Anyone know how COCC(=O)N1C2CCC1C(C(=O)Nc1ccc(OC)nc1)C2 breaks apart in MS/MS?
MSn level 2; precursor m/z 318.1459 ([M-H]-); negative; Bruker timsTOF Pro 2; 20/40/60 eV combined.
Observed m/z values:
246.125:100 318.147:56 108.033:47 135.020:21 123.056:20 122.060:6 231.102:4 303.124:2
Collision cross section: 178.1
